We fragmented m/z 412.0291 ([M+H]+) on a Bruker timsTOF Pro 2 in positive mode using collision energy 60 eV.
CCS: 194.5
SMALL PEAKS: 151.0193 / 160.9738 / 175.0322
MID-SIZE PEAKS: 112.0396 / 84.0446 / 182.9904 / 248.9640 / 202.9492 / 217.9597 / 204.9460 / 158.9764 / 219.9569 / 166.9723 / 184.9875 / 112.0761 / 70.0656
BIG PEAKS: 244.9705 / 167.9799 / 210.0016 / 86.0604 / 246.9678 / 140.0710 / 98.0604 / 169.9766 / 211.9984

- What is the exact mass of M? 411.0211
- Proposed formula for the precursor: C17H16Cl2N3O3S+
- Peak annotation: 244.9705 C9H7Cl2N2S+, 140.0710 C7H10NO2+, 112.0396 C5H6NO2+, 98.0604 C5H8NO+, 86.0604 C4H8NO+
- The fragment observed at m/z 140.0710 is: C7H10NO2+
- What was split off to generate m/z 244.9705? C8H9NO3
- Indicative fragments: 70.0656 = pyrrolinium (proline/pyrrolidine immonium)
- Write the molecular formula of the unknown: C17H15Cl2N3O3S
- How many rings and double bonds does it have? 11
- Functional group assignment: amide, imide, benzene ring, thiazole, aryl chloride
- Proposed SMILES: O=C(CCCN1C(=O)CCC1=O)Nc1nc(-c2cc(Cl)ccc2Cl)cs1
